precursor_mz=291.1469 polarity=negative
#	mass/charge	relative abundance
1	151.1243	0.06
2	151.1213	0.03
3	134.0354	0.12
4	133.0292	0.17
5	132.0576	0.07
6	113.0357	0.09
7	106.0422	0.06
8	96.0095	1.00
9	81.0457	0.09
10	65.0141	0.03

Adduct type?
[M-H]-
Candidate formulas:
C14H20N4O3 (+2.2 ppm), C13H25ClN2O3 (-4.1 ppm), C11H24N4O3S (-9.4 ppm); 14 CHNOPSFCl formulas within 10 ppm
Formula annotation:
C14H20N4O3
Looking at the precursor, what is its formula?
C14H19N4O3-
Assign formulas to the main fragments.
134.0354 C6H4N3O-; 113.0357 C4H5N2O2-; 96.0095 C4H2NO2-
SMILES:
Cc1c(C(=O)NC2CC(=O)NC2=O)cnn1CCC(C)C
Instrument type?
Bruker timsTOF Pro 2
CE:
60 eV
Collision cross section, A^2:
183.3
